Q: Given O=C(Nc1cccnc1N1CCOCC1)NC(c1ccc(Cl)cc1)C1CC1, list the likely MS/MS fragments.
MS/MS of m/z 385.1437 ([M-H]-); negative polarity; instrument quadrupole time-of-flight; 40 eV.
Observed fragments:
109.0404   13 [C5H5N2O-]
117.0462   3 [C7H5N2-]
118.0413   100 [C6H4N3-]
121.0642   5
122.0715   18 [C6H8N3-]
131.0489   12
132.0563   99 [C7H6N3-]
134.0704   4 [C7H8N3-]
144.0548   2 [C8H6N3-]
144.0586   3
146.0725   52 [C8H8N3-]
150.1040   5 [C8H12N3-]
150.1147   3 [C9H14N2-]
176.0848   3
178.0983   20 [C9H12N3O-]
206.0364   3
